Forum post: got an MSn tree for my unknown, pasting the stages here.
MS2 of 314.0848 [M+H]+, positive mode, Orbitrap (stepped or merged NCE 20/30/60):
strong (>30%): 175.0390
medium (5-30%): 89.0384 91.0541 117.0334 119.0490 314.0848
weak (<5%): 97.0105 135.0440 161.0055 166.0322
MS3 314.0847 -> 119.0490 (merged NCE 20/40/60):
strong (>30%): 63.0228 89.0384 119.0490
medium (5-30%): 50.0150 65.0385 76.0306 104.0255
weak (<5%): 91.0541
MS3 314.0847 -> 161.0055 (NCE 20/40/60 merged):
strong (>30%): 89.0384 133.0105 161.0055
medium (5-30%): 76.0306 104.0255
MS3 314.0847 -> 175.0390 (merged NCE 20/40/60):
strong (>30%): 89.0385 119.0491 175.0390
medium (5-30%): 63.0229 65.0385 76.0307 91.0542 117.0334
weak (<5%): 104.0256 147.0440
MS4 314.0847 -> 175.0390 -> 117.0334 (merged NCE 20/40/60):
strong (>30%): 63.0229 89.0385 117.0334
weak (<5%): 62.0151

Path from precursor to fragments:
C17H16NO3S+ -(C9H9NO2S)-> C8H7O+
C17H16NO3S+ -(C7H9NS)-> C10H7O3+ -(C2H2O2)-> C8H5O+
Proposed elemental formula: C17H15NO3S
What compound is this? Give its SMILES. COc1cccc2cc(C(=O)Nc3ccccc3SC)oc12
